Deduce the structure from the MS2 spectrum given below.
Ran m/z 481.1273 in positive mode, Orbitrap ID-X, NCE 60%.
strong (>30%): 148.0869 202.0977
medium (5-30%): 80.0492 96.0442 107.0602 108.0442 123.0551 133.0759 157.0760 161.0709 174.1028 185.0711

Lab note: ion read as [M+H]+, so M = 481.1273 - 1.0073 = 480.1200 Da.
formula_candidates=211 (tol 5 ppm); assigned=C22H23ClF2N4O2S; error=+0.4 ppm; rdbe=12
Given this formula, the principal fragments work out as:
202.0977 C11H12N3O+, loss of C11H12ClF2NOS
174.1028 C10H12N3+, loss of C12H12ClF2NO2S
148.0869 C8H10N3+, loss of C14H14ClF2NO2S
133.0759 C8H9N2+, loss of C14H15ClF2N2O2S
108.0442 C6H6NO+, loss of C16H18ClF2N3OS
107.0602 C6H7N2+, loss of C16H17ClF2N2O2S
80.0492 C5H6N+, loss of C17H18ClF2N3O2S
Structure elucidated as Cc1nn(-c2ncccc2CO)cc1CN1CCC2(CC1)OCC(F)(F)c1cc(Cl)sc12; its formula is C22H23ClF2N4O2S.
Other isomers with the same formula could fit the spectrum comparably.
